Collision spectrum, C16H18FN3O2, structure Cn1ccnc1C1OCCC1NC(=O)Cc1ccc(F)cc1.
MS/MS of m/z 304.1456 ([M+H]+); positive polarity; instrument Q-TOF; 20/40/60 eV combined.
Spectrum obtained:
intense [>30%]: 150.1034; 304.1465 | moderate [5-30%]: 109.0454; 123.0921; 138.1033; 151.0897; 168.1140; 286.1363 | faint [<5%]: 83.0612; 97.0767; 109.0768; 121.0769
